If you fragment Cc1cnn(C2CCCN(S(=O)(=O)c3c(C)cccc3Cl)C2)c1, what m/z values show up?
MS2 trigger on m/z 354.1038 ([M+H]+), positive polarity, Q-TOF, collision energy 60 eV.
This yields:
strong (>30%): 125.0157
medium (5-30%): 89.0390 99.0000
weak (<5%): 82.0656
